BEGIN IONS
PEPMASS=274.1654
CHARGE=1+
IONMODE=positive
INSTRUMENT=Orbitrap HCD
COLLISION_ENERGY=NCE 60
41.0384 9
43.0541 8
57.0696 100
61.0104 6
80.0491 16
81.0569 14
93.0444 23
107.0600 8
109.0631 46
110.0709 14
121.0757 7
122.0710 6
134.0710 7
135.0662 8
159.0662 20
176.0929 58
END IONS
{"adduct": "[M+H]+", "formula": "C14H19N5O", "name": "3,3-dimethyl-N-[1-(6-methylpyridazin-3-yl)-1H-pyrazol-5-yl]butanamide", "smiles": "Cc1ccc(-n2nccc2NC(=O)CC(C)(C)C)nn1"}
